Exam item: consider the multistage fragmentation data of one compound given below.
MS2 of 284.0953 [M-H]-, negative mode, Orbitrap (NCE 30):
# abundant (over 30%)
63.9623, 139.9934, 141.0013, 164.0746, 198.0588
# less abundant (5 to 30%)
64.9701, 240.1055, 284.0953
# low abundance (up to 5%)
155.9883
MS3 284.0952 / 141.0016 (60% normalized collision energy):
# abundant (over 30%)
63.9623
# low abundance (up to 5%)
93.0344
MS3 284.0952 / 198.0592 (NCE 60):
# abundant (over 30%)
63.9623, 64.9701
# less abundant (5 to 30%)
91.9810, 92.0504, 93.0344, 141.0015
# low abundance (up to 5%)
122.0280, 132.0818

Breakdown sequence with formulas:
C13H18NO4S-, minus C7H13NO2 gives C6H5O2S-
C13H18NO4S-, minus C4H6O2 gives C9H12NO2S-
1. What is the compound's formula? C13H19NO4S
2. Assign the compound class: Benzenoids > Benzene and substituted derivatives > Benzenesulfonamides
3. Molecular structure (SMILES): CCCN(CCC)S(=O)(=O)c1ccc(C(=O)O)cc1
4. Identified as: probenecid
